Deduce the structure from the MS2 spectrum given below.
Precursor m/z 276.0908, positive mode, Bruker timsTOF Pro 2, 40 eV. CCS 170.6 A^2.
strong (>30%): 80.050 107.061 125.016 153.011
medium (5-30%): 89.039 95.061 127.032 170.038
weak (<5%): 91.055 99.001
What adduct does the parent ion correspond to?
[M+H]+
Molecular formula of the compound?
C14H14ClN3O
Which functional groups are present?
amide, benzene ring, imidazole, aryl chloride
What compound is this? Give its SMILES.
Cc1ccc(Cl)cc1C(=O)N1CCc2nc[nH]c2C1
